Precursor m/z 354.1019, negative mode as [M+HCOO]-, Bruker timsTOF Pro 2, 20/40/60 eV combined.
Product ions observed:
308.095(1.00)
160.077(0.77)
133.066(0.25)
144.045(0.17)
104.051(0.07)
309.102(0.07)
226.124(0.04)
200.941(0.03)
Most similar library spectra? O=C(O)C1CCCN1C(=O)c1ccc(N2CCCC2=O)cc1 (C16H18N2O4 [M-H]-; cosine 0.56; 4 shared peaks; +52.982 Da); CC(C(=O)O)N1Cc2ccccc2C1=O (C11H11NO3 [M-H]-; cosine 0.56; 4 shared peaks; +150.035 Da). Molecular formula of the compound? C15H19NO4S. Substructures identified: sulfone, alcohol, secondary amine, benzene ring, furan. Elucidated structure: OC1(CNCc2cc3ccccc3o2)CCS(=O)(=O)CC1.
